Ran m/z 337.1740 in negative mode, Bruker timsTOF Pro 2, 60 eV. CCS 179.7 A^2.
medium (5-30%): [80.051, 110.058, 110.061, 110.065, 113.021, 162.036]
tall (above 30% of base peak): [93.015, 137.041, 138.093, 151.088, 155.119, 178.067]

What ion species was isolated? [M-H]-. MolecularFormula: C18H24F2N2O2. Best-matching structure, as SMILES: CCNC(=O)C1(NC(=O)CC(C)c2ccc(F)cc2F)CCCC1.
